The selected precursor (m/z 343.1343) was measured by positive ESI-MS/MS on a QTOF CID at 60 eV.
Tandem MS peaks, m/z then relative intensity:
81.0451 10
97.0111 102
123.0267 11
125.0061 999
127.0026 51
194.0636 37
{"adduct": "[M+H]+", "formula": "C16H18N6OS", "smiles": "Cc1nc2cncc(N3CCN(C(=O)c4ccc(C)s4)CC3)n2n1"}
